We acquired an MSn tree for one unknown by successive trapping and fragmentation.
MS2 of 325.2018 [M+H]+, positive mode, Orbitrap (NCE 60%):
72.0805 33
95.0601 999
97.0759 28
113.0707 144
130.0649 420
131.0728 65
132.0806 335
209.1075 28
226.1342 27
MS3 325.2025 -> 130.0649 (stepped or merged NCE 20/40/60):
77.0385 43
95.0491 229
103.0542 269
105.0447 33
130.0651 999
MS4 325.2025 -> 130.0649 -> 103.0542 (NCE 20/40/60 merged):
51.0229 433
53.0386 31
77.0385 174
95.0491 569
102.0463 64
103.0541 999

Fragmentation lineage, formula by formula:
C19H25N4O+ -(C10H17N3O)-> C9H8N+ -(CHN)-> C8H7+
Formula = C19H24N4O
Smiles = Cc1cc(CN2Cc3ccccc3CC2C(=O)N2CCCC2)n[nH]1
